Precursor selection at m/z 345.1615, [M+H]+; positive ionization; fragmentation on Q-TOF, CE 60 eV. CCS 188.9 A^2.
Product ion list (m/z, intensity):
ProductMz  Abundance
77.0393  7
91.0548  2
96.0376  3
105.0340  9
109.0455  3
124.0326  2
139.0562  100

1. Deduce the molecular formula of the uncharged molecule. C19H21FN2O3
2. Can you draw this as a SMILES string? COc1ccc(CNc2ccc(C(=O)N3CCOCC3)cc2)cc1F
